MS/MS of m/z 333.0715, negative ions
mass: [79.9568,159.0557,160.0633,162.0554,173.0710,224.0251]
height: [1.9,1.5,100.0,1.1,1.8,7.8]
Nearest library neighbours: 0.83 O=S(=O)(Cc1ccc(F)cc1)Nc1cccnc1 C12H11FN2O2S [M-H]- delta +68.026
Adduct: [M-H]-
Candidate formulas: C16H15FN2O3S (+0.1 ppm), C14H17F3N2S2 (+0.8 ppm), C13H19ClF4OS (+1.9 ppm); 49 CHNOPSFCl formulas within 5 ppm
Molecular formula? C16H15FN2O3S
Structure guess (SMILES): CN1C(=O)Cc2cc(NS(=O)(=O)Cc3ccc(F)cc3)ccc21
Which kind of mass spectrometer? Orbitrap ID-X
CE: NCE 45
